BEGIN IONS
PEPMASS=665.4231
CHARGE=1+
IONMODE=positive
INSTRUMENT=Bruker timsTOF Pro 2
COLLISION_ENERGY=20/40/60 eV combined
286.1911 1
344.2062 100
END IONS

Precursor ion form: [2M+Na]+. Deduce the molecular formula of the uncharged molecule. C16H27N5O2.
